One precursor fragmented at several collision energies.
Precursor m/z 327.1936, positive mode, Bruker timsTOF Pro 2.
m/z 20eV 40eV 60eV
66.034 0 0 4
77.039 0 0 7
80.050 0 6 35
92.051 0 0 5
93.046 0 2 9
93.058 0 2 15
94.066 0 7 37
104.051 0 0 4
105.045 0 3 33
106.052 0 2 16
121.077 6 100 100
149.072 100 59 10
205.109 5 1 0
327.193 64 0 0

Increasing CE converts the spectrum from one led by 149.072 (C8H9N2O+) to one led by 121.077 (C7H9N2+).
How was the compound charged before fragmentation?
[M+H]+
Determine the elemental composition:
C17H22N6O
Annotated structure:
Cn1ncc(C(=O)N2CCCN(c3cccnn3)CC2)c1C1CC1
